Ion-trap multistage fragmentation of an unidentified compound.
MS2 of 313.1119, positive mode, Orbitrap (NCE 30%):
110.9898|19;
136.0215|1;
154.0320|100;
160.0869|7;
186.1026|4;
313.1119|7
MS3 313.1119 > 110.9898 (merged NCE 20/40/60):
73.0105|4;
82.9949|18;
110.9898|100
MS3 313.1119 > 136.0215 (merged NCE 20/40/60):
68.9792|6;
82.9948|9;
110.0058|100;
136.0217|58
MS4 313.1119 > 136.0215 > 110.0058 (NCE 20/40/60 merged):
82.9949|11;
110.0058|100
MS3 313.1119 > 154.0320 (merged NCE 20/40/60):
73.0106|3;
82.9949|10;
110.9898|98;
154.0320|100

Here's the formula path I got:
C16H17N4OS+ -(C11H14N4)-> C5H3OS+
C16H17N4OS+ -(C9H11N3O)-> C7H6NS+ -(C2H2)-> C5H4NS+
C16H17N4OS+ -(C9H9N3)-> C7H8NOS+
{"adduct": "[M+H]+", "formula": "C16H16N4OS", "smiles": "Cc1cc(-c2cccnc2)nn1CCNC(=O)c1ccsc1"}
